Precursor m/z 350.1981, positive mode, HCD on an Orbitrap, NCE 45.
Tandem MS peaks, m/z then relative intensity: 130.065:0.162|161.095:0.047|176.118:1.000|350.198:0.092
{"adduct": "[M+H]+", "precursor_ion": "C20H24N5O+", "fragments": "176.118 C10H14N3+; 161.095 C9H11N3+; 130.065 C9H8N+", "formula": "C20H23N5O", "rdbe": "12", "smiles": "CN(C)c1ncc2c(n1)CCC(NC(=O)Cn1ccc3ccccc31)C2"}
